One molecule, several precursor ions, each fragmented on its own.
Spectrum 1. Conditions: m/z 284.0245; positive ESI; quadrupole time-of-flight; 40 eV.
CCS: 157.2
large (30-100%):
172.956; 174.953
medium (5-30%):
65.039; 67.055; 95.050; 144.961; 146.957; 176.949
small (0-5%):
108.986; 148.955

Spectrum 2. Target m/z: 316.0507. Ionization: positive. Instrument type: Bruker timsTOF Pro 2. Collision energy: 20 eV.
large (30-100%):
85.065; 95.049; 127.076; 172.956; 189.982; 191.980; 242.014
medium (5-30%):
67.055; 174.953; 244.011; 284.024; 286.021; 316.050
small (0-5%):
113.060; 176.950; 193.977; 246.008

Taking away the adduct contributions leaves 315.0434 from 284.0245 as [M+H-CH3OH]+; 315.0434 from 316.0507 as [M+H]+.
Best-fit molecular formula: C14H15Cl2NO3
Which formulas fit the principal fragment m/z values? from the [M+H-CH3OH]+ precursor, 172.956 C7H3Cl2O+, 144.961 C6H3Cl2+, 95.050 C6H7O+, 67.055 C5H7+, 65.039 C5H5+
Write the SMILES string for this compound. COC(=O)CC(NC(=O)c1cccc(Cl)c1Cl)C1CC1
